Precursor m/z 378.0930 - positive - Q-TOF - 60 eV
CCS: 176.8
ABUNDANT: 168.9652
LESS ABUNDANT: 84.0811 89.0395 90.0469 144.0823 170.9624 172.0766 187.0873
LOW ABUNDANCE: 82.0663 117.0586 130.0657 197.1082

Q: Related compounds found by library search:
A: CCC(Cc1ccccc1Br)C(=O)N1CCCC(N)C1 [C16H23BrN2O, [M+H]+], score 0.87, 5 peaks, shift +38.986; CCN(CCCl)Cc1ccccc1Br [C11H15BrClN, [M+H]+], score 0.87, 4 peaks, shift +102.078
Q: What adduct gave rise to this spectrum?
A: [M+H]+
Q: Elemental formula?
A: C16H20BrN5O
Q: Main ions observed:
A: 168.9652 C7H6Br+, 90.0469 C7H6+, 89.0395 C7H5+
Q: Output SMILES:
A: CN(Cc1ccccc1Br)C(=O)c1cn(C2CCNCC2)nn1
